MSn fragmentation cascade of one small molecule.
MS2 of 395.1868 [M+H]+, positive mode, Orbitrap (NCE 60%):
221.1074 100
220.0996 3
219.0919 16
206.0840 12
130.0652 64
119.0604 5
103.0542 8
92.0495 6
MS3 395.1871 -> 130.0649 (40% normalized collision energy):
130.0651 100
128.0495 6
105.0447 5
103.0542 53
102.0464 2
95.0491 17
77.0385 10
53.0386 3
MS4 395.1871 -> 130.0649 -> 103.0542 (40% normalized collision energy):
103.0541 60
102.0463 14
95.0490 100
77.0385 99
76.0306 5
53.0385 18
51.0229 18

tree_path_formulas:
C25H23N4O+ -(C16H15N3O)-> C9H8N+ -(CHN)-> C8H7+
{"formula": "C25H22N4O", "smiles": "O=C(Cn1ccc2ccccc21)NC(Cc1ccccc1)c1nc2ccccc2[nH]1"}
